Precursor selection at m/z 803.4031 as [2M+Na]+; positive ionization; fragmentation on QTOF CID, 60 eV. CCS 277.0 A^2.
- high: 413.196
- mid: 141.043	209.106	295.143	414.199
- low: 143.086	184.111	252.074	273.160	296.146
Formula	C23H26N4O2
Smiles	Cc1ccc(CC2CN(C(=O)NCC(C)c3nc(-c4ccccc4)no3)C2)cc1
Name	3-[(4-methylphenyl)methyl]-N-[2-(3-phenyl-1,2,4-oxadiazol-5-yl)propyl]azetidine-1-carboxamide
